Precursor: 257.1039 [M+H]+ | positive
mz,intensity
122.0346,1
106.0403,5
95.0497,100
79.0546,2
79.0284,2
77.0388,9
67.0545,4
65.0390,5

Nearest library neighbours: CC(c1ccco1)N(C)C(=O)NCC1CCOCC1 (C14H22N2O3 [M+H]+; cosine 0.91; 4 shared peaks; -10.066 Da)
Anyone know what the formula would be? C13H12N4O2
Formula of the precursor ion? C13H13N4O2+
Suggested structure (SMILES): Cc1ccc(CCc2nc(-c3cnccn3)no2)o1
MS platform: Bruker timsTOF Pro 2
Which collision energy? 60 eV
Collision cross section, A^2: 153.4
